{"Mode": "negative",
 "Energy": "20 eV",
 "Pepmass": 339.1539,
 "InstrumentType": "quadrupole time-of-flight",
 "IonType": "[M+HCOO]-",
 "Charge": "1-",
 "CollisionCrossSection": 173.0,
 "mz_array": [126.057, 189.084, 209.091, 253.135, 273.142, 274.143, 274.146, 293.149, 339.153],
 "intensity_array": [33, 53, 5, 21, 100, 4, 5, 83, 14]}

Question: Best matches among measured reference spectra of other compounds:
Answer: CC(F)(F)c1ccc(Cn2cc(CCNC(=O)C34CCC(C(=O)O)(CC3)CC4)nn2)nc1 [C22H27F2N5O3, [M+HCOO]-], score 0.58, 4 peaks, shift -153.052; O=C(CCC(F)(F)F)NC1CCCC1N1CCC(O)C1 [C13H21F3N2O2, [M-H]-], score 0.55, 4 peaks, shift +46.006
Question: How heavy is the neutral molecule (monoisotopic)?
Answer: 294.1555
Question: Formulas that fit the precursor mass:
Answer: C13H21F3N2O2 (+0.6 ppm), C18H24ClF (+2.2 ppm), C16H20F2N2O (+4.5 ppm), C6H18F4N8O (+5.9 ppm); 21 CHNOPSFCl formulas within 10 ppm
Question: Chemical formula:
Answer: C13H21F3N2O2
Question: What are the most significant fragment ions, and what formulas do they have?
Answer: 293.149 C13H20F3N2O2-; 273.142 C13H19F2N2O2-; 253.135 C13H18FN2O2-; 209.091 C8H12F3N2O-; 189.084 C8H11F2N2O-
Question: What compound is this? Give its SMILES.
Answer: CC1(O)CC(NC(=O)NC(C2CCCC2)C(F)(F)F)C1
